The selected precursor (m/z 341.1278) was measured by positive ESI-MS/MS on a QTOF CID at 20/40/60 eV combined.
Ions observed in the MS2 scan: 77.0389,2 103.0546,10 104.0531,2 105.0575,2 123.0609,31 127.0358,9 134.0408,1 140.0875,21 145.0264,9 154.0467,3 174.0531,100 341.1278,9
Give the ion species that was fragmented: [M+H]+
Chemical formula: C17H16F4N2O
Elucidated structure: O=C(CNc1cccc(C(F)(F)F)c1)NCCc1ccc(F)cc1
What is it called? N-[2-(4-fluorophenyl)ethyl]-2-{[3-(trifluoromethyl)phenyl]amino}acetamide
